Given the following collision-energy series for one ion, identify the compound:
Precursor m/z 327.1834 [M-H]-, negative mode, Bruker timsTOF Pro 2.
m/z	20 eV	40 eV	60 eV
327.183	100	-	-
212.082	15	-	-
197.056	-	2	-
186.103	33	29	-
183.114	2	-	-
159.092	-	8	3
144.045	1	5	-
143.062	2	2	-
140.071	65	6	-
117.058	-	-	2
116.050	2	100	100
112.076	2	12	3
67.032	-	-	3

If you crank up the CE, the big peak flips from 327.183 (C18H23N4O2-) to 116.050 (C8H6N-).
Q: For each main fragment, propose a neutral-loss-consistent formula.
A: 212.082 C12H10N3O-, 186.103 C11H12N3-, 140.071 C7H10NO2-, 116.050 C8H6N-, 112.076 C6H10NO-
Q: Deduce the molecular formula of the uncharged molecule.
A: C18H24N4O2
Q: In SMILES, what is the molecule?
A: CC(NC(=O)NC1CCCCC1O)c1ccccc1-n1cccn1
Q: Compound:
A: 3-(2-hydroxycyclohexyl)-1-{1-[2-(1H-pyrazol-1-yl)phenyl]ethyl}urea
